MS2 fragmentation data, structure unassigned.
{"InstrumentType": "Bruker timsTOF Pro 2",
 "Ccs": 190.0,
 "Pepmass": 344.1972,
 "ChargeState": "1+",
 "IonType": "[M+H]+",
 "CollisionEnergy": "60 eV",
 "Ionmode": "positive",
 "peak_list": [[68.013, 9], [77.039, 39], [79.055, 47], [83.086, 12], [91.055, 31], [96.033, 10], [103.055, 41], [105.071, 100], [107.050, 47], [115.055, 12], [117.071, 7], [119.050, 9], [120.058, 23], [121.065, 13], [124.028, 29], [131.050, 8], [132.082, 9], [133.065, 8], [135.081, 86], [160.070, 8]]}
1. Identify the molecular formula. C19H25N3O3
2. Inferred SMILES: CCc1ccccc1OCc1nc(CC(=O)NC2CCCCC2)no1
